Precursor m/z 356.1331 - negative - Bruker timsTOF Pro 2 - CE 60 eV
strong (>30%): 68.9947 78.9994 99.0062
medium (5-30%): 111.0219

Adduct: [M+HCOO]-
Formula: C13H20F3NO4
Smiles: O=C(CCOCC(F)(F)F)NC1CC(O)C12CCOCC2
